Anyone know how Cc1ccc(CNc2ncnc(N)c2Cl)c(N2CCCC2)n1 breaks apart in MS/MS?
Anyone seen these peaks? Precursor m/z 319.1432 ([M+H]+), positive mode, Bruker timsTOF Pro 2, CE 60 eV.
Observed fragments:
S (over 30%): m/z 77.039,79.055,106.066
M (5 to 30%): m/z 121.076,145.077,159.092,160.100,161.107,173.108,175.123
W (up to 5%): m/z 133.076,147.092
